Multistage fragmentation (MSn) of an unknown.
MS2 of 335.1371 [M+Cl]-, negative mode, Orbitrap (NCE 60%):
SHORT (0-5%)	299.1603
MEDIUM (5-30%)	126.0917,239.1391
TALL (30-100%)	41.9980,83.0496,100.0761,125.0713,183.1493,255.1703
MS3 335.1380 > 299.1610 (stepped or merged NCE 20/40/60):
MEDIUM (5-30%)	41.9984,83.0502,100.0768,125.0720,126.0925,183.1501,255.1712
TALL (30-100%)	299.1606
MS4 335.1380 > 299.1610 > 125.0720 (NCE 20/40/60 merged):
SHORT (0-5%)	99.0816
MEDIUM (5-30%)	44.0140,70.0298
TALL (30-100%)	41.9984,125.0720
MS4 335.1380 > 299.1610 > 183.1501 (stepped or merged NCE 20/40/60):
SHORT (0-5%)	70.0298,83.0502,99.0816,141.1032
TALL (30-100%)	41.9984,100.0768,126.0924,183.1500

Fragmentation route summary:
C14H24ClN2O5- -(ClH)-> C14H23N2O5- -(C8H14O4)-> C6H9N2O-
C14H24ClN2O5- -(ClH)-> C14H23N2O5- -(C4H4O4)-> C10H19N2O-
{"formula": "C14H24N2O5", "smiles": "CCOC(=O)N1CCC(NC(=O)CC(C)CC(=O)O)CC1"}
